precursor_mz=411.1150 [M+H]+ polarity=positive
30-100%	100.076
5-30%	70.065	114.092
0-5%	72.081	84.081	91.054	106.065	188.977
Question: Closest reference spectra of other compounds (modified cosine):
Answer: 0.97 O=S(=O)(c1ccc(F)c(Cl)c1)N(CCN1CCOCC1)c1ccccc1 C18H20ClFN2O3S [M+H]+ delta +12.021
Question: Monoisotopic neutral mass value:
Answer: 410.1067
Question: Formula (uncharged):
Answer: C19H23ClN2O4S
Question: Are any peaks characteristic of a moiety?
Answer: 100.076 = methylene-morpholinium
Question: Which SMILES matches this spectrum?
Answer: COc1ccc(S(=O)(=O)N(CCN2CCOCC2)c2ccccc2)cc1Cl
Question: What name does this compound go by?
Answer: 3-chloro-4-methoxy-N-[2-(morpholin-4-yl)ethyl]-N-phenylbenzene-1-sulfonamide
Question: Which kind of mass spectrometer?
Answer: Bruker timsTOF Pro 2
Question: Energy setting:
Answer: 60 eV
Question: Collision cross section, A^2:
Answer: 192.5
